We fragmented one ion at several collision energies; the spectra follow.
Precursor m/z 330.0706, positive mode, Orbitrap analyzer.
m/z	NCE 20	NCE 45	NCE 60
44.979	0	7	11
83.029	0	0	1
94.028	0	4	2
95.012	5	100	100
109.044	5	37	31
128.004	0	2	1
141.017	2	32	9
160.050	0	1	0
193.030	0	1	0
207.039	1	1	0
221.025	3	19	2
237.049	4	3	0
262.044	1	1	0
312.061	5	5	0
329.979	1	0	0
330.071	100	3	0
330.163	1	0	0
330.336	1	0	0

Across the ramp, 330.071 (C16H13FN3O2S+) is the base peak at the low end and 95.012 (C5H3O2+) at the high end.
adduct: [M+H]+
formula: C16H12FN3O2S
smiles: O=C(Nc1ccc(SCc2ccccc2F)nn1)c1ccco1
